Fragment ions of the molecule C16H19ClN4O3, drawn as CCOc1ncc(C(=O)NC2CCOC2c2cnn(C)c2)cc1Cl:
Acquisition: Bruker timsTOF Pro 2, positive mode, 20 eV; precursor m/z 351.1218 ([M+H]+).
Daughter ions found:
abundant [over 30%]: [184.0167 [C8H7ClNO2+],150.1034 [C8H12N3+],351.1227 [C16H20ClN4O3+]]
less abundant [5 to 30%]: [269.0695 [C12H14ClN2O3+],155.9860 [C6H3ClNO2+],333.1125 [C16H18ClN4O2+]]
low abundance [up to 5%]: [151.0874 [C8H11N2O+],168.1142 [C8H14N3O+]]
Collision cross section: 193.7
